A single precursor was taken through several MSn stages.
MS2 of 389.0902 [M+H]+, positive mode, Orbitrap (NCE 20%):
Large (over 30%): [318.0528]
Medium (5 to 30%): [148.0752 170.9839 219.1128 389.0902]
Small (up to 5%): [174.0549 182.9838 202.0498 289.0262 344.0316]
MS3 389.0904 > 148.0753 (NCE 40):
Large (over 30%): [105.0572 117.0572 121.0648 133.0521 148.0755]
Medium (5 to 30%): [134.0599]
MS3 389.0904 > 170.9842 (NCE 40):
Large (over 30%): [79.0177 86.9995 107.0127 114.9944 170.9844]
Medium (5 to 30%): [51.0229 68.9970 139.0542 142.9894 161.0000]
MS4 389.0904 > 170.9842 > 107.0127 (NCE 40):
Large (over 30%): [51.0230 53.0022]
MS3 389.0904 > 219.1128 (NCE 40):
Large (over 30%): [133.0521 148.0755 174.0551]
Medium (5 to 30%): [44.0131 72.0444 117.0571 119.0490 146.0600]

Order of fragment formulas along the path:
C19H18ClN2O5+ -(C10H8ClNO4)-> C9H10NO+
C19H18ClN2O5+ -(C7H3ClO3)-> C12H15N2O2+
Deduce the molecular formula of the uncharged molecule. C19H17ClN2O5
To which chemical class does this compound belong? Benzenoids > Phenols > Benzenediols
Q: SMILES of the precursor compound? CCNC(=O)c1noc(-c2cc(Cl)c(O)cc2O)c1-c1ccc(OC)cc1
